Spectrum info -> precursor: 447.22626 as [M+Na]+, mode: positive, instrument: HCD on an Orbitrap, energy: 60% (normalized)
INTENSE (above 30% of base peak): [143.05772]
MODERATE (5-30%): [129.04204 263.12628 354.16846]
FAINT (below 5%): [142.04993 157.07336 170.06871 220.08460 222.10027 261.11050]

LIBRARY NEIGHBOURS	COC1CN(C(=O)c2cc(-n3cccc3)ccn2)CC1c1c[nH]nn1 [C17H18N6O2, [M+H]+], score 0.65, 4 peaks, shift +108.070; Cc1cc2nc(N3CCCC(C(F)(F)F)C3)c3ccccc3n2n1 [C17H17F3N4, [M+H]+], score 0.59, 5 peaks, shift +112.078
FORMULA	C26H28N6
FRAGMENTS	354.16846 C20H21N5Na+, 263.12628 C14H16N4Na+, 143.05772 C7H8N2Na+
CLASS	2-pyridylmethylamines
GROUPS	tertiary amine, pyridine
SMILES	c1ccc(CN(CCN(Cc2ccccn2)Cc2ccccn2)Cc2ccccn2)nc1
NAME	TPEN
